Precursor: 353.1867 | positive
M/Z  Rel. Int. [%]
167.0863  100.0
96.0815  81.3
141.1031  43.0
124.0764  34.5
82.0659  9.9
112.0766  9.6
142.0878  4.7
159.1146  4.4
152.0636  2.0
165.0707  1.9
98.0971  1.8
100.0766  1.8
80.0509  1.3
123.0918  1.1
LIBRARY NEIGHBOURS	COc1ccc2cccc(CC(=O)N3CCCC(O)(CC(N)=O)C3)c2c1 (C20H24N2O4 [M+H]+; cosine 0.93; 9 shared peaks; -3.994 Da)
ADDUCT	[M+H]+
NEUTRAL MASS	352.1787
CANDIDATE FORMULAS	C21H24N2O3 (+2.1 ppm), C17H28F3O2P (+4.3 ppm), C15H26F2N2O5 (-4.4 ppm), C8H24ClF3N10 (-9.0 ppm), C26H24O (-9.3 ppm); 47 CHNOPSFCl formulas within 10 ppm
FORMULA	C21H24N2O3
FRAGMENTS	167.0863 C13H11+, 141.1031 C7H13N2O+, 96.0815 C6H10N+
SMILES	NC(=O)CC1(O)CCCN(C(=O)Cc2ccc(-c3ccccc3)cc2)C1
INSTRUMENT	Bruker timsTOF Pro 2
COLLISION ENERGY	40 eV
CCS	187.7
